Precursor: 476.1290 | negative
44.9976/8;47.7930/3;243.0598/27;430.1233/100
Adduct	[M+HCOO]-
Neutral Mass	431.1315
Formula	C21H22FN3O4S
Fragments	430.1233 C21H21FN3O4S-
Smiles	O=C(NCCS(=O)(=O)N1CCN(c2ccccc2F)CC1)c1cc2ccccc2o1
Instrument	Orbitrap ID-X
Collision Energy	NCE 15
